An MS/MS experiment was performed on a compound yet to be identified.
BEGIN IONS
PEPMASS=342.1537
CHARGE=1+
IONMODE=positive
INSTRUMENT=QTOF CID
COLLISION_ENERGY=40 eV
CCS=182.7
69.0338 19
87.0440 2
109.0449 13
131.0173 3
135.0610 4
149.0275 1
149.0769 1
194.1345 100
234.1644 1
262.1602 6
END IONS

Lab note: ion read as [M+H]+, so M = 342.1537 - 1.0073 = 341.1464 Da.
Of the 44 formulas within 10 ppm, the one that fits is C17H24FNO3S (+1.0 ppm, RDBE 6).
Observed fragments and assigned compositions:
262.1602 C16H21FNO+, loss of CH4O2S
194.1345 C12H17FN+, loss of C5H8O3S
135.0610 C9H8F+, loss of C8H17NO3S
109.0449 C7H6F+, loss of C10H19NO3S; fluorobenzyl
69.0338 C4H5O+, loss of C13H20FNO2S
Rough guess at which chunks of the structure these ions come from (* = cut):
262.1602 *CC(C)C(=O)N1CCC(Cc2ccc(F)cc2)CC1
194.1345 *N1CCC(Cc2ccc(F)cc2)CC1
109.0449 *Cc1ccc(F)cc1
69.0338 *CC(C)C(*)=O
Solution: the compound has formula C17H24FNO3S and SMILES CC(CS(C)(=O)=O)C(=O)N1CCC(Cc2ccc(F)cc2)CC1.
